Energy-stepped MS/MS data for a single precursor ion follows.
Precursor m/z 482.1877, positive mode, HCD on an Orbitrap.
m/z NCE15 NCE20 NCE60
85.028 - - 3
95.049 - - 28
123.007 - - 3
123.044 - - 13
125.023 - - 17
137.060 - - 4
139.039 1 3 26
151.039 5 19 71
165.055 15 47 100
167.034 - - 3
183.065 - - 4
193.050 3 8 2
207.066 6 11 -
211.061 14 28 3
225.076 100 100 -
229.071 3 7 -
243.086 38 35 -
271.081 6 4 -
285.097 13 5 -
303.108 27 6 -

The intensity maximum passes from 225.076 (C11H13O5+) at low energy to 165.055 (C9H9O3+) at high energy.
adduct: [M+NH4]+
fragments: 303.108 C13H19O8+, 285.097 C13H17O7+, 243.086 C11H15O6+, 225.076 C11H13O5+, 211.061 C10H11O5+, 207.066 C11H11O4+, 165.055 C9H9O3+, 151.039 C8H7O3+
formula: C19H28O13
class: Prenol lipids / Terpene glycosides
smiles: COC(=O)C1=COC(OC2OC(CO)C(O)C(O)C2O)C(C(C)OC(C)=O)C1CC(=O)O
name: Diderroside
main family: Rubiaceae
